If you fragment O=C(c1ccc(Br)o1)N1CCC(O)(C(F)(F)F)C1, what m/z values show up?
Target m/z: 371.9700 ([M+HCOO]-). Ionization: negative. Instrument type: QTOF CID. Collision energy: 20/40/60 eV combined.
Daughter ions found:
78.9177 = 41 [Br-] / 110.0234 = 33 [C3H3F3N-] / 255.9617 = 100 [C9H7BrNO3-] / 325.9563 = 6
CCS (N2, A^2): 176.9
